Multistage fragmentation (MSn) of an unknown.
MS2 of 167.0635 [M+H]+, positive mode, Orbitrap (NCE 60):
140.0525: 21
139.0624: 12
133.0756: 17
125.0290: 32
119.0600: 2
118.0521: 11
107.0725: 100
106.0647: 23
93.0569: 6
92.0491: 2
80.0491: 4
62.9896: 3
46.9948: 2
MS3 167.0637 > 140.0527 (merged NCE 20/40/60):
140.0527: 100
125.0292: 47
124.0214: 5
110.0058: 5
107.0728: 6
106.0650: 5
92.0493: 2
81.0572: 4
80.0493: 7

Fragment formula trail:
C8H11N2S+ -(CHN)-> C7H10NS+
{"formula": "C8H10N2S", "class": "Organoheterocyclic compounds / Pyridines and derivatives", "smiles": "CCc1cc(C(=N)S)ccn1", "name": "ethionamide"}
